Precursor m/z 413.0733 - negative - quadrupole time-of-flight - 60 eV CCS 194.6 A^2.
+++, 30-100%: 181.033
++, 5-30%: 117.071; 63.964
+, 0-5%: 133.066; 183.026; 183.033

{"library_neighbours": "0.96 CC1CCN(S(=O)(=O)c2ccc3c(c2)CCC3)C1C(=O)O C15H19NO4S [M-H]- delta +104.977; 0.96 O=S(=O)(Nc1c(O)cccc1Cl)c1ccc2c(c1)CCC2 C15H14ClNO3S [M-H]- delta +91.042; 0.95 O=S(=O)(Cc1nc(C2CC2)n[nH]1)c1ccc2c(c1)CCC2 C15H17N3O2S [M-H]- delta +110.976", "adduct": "[M-H]-", "formula": "C21H19ClN2O3S", "fragments": "181.033 C9H9O2S-, 117.071 C9H9-, 63.964 O2S-", "smiles": "O=c1ccc(NS(=O)(=O)c2ccc3c(c2)CCC3)cn1Cc1ccccc1Cl"}
